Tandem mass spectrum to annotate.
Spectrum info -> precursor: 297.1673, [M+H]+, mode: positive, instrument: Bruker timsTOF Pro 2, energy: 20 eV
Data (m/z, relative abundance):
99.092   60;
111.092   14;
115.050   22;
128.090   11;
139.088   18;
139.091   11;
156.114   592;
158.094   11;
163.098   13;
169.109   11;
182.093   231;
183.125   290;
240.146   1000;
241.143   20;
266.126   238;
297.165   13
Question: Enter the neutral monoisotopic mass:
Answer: 296.1597
Question: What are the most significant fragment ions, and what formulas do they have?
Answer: 240.146 C10H18N5O2+; 183.125 C8H15N4O+; 156.114 C7H14N3O+
Question: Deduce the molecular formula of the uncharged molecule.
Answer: C12H20N6O3
Question: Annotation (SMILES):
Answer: CNC(=O)NCC(=O)N1CCN(Cc2noc(C)n2)CC1
